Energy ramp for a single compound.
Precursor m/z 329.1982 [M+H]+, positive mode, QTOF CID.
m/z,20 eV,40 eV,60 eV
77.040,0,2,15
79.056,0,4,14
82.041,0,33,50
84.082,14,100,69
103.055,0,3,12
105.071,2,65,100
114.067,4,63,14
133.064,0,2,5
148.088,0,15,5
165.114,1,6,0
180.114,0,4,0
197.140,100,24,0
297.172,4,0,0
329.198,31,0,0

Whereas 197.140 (C9H17N4O+) is the most intense fragment under gentle conditions, 105.071 (C8H9+) prevails under harsh ones.
formula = C18H24N4O2
smiles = C1CCC(c2nc(COC)n[nH]2)N(C(=O)Cc2ccccc2C)C1
